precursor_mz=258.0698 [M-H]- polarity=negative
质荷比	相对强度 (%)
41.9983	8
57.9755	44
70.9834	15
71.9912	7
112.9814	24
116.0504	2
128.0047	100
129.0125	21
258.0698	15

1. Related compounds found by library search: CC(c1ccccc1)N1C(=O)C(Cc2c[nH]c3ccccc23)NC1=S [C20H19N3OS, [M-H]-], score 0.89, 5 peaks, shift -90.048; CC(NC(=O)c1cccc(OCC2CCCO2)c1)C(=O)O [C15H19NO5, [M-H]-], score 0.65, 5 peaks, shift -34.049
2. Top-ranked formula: C13H13N3OS
3. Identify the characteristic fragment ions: 41.9983 = cyanate
4. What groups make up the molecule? lactam; benzene ring; indole
5. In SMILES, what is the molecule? CN1C(=O)C(Cc2c[nH]c3ccccc23)NC1=S
6. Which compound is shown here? Necrostatin-1
7. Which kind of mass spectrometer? Orbitrap ID-X, MSn scans merged into one pseudo-MS2
8. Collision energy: stepped or merged NCE 20/30/40/60
